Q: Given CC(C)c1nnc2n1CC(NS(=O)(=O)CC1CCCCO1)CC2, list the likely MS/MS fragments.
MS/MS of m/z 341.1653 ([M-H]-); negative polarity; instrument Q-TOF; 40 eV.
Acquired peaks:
abundant (>30%): 224.074 178.055 [C6H12NO3S-] 341.166 [C15H25N4O3S-] 179.130 [C9H15N4-] 63.963 [O2S-] | less abundant (5-30%): 181.018 [C6H5N4OS-] 79.982 [H2NO2S-] 177.114 [C9H13N4-] 242.085 78.974 [HNO2S-] 123.080 243.091 [C9H15N4O2S-] 124.088 [C6H10N3-] 136.088 [C7H10N3-] 64.971 [HO2S-] | low abundance (<5%): 181.024 243.096 91.982 [CH2NO2S-] 136.092 175.099
CCS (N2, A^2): 187.1
